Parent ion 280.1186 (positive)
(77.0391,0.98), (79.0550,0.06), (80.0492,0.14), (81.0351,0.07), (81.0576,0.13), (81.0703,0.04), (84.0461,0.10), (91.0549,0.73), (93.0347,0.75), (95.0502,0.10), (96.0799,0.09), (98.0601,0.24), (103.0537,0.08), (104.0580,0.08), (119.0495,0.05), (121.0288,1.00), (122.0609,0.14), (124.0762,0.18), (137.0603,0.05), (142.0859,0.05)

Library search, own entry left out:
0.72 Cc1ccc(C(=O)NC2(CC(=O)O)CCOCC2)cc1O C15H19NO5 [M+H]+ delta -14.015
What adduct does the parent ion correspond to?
[M+H]+
Which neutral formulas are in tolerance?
C10H13F4N5 (+2.2 ppm), C14H17NO5 (+2.3 ppm), C7H15ClFN9 (-3.5 ppm), C9H18ClN5O3 (+5.4 ppm), C7H17F4N5S (-9.9 ppm); 19 CHNOPSFCl formulas within 10 ppm
Top-ranked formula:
C14H17NO5
Deduced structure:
O=C(O)c1ccc(OCCNC(=O)C2CC(O)C2)cc1
Instrument:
Bruker timsTOF Pro 2
Which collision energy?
60 eV
Collision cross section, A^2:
169.9
